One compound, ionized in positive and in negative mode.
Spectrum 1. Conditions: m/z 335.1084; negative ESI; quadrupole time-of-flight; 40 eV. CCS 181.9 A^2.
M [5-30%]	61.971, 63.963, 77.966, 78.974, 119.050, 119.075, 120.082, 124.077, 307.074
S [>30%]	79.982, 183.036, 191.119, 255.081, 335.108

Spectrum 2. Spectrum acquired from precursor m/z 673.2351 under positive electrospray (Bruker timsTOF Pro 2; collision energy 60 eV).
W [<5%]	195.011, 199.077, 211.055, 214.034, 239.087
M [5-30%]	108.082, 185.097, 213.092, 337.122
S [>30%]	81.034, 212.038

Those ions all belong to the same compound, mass 336.1157 from 335.1084 as [M-H]-, 336.1139 from 673.2351 as [2M+H]+.
Question: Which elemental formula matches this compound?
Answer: C16H20N2O4S
Question: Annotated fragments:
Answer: from the [2M+H]+ precursor, 337.122 C16H21N2O4S+, 213.092 C14H13O2+, 212.038 C9H10NO3S+, 108.082 C7H10N+, 81.034 C5H5O+
Question: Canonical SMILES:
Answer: CCN(Cc1ccoc1)C(=O)c1cc(C)c(C)c(S(N)(=O)=O)c1
